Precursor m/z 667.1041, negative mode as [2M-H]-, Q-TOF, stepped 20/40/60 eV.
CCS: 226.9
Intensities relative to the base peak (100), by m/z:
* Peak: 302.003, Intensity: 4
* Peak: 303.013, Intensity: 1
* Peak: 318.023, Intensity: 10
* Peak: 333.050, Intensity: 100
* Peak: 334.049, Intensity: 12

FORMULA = C14H14N4O2S2
